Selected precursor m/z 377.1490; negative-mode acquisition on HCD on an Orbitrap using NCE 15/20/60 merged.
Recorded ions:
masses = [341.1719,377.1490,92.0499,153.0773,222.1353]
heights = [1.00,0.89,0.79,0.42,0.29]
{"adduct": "[M+Cl]-", "candidate_formulas": "C22H24F2O (+0.2 ppm), C14H26ClF3N4 (-0.6 ppm), C17H22N6O2 (-2.4 ppm); 24 CHNOPSFCl formulas within 5 ppm", "formula": "C17H22N6O2", "precursor_ion": "C17H22ClN6O2-", "fragments": "341.1719 C17H21N6O2-, 222.1353 C10H16N5O-, 92.0499 C6H6N-", "neutral_losses": "ClH (hydrogen chloride) to 341.1719", "smiles": "c1ccccc1NC(=O)Nc1cnc(N2CCOCC2)nc1N(C)C"}
